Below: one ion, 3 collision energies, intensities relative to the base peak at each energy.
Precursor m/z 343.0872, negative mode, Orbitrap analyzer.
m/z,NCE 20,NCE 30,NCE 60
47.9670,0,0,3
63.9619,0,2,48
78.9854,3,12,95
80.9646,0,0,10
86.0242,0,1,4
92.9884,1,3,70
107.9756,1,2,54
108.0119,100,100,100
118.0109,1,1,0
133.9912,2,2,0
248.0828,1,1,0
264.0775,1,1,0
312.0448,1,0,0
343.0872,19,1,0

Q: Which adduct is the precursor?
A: [M-H]-
Q: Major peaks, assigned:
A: 108.0119 C2H6NO2S-, 92.9884 CH3NO2S-, 78.9854 CH3O2S-, 63.9619 O2S-
Q: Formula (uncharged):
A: C16H16N4O3S
Q: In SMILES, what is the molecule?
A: CNS(=O)(=O)CC(=O)Nc1ccc(-n2ncc3ccccc32)cc1
